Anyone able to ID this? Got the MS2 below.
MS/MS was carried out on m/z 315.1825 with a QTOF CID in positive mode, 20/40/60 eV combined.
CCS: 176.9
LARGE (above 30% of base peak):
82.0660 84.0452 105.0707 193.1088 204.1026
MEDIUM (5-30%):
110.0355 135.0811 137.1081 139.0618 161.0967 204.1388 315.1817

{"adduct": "[M+H]+", "neutral_mass": "314.1743", "precursor_ion": "C17H23N4O2+", "fragments": "204.1026 C12H14NO2+, 193.1088 C9H13N4O+, 105.0707 C8H9+, 84.0452 C4H6NO+, 82.0660 C5H8N+", "formula": "C17H22N4O2", "rdbe": "9", "groups": "amide; benzene ring; piperidine", "smiles": "Cc1cccc(C)c1OC1CCN(C(=O)c2cn(C)nn2)CC1"}
